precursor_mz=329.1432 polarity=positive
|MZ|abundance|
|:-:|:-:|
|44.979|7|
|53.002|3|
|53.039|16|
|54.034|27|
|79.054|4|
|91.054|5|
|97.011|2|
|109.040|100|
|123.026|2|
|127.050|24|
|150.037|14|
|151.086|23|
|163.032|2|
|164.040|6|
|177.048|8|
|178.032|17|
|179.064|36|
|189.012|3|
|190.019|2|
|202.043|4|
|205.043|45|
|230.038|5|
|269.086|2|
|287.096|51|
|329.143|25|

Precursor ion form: [M+H]+
Which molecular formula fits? C17H20N4OS
Annotated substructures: amide; benzene ring; pyrazole; thiazole
Which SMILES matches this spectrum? Cc1cc(C(=O)Nc2nc3c(C)ccc(C)c3s2)n(C(C)C)n1
Which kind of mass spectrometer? Orbitrap ID-X, MSn scans merged into one pseudo-MS2
Which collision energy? NCE 20/30/40/60 merged
